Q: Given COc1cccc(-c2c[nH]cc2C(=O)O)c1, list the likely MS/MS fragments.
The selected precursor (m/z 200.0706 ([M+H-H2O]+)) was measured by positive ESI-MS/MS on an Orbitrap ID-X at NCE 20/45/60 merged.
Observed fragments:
[78.046, 33] <C6H6+>
[102.046, 236]
[115.054, 92]
[128.049, 51] <C9H6N+>
[129.057, 334] <C9H7N+>
[130.041, 39]
[141.057, 27] <C10H7N+>
[145.065, 130]
[157.052, 321] <C10H7NO+>
[172.076, 103] <C11H10NO+>
[185.047, 98] <C11H7NO2+>
[200.070, 1000] <C12H10NO2+>
